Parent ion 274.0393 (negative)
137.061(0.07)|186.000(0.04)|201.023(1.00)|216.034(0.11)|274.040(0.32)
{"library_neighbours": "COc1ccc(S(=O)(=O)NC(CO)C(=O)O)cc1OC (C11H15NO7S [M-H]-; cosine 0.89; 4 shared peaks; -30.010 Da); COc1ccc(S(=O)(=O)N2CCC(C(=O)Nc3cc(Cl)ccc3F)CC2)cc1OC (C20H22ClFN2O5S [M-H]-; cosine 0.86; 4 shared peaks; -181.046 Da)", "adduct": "[M-H]-", "formula": "C10H13NO6S", "smiles": "COc1cc(S(=O)(=O)NCC(=O)O)ccc1OC", "name": "2-(3,4-dimethoxybenzenesulfonamido)acetic acid", "instrument": "Bruker timsTOF Pro 2", "collision_energy": "20 eV", "ccs": "156.7"}
